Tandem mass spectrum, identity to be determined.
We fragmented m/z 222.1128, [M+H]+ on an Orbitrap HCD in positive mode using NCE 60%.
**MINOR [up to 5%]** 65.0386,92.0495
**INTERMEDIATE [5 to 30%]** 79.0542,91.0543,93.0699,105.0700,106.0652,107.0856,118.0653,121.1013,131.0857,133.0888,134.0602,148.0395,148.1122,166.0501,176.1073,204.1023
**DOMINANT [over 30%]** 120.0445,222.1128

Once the [M+H]+ adduct is accounted for, M = 222.1128 - 1.0073 = 221.1055 Da.
At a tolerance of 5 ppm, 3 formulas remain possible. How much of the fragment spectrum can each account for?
C12H15NO3 +1.5 ppm, 100%
C10H17F2NS +2.5 ppm, 21%
C9H16FNO4 -3.7 ppm, 0%
Discriminating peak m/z 120.0445: C12H15NO3 explains as C7H6NO+; C10H17F2NS has no candidate.
C12H15NO3 was retained as the molecular formula: +1.5 ppm, RDBE 6, best fragment agreement.
Working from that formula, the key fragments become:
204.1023 C12H14NO2+, loss of water (H2O)
166.0501 C8H8NO3+, loss of C4H8
148.1122 C10H14N+, loss of C2H2O3
134.0602 C8H8NO+, loss of C4H8O2
120.0445 C7H6NO+, loss of C5H10O2
118.0653 C8H8N+, loss of C4H8O3
106.0652 C7H8N+, loss of C5H8O3
Bond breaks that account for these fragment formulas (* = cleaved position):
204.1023 *C(=O)c1cc2c([nH]c1=O)CCC(C)(C)C2
The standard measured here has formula C12H15NO3 and structure CC1(C)CCc2[nH]c(=O)c(C(=O)O)cc2C1.
